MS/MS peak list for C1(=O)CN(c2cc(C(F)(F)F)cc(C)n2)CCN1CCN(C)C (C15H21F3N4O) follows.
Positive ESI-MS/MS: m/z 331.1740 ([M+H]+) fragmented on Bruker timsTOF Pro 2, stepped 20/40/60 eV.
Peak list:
m/z (Th),relative abundance,Annotation
331.1753,45,C15H22F3N4O+
286.1164,100,C13H15F3N3O+
215.0794,57,C10H10F3N2+
160.0373,31,C7H5F3N+
122.0368,12,
84.0813,7,C5H10N+
Ion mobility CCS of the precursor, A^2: 179.5
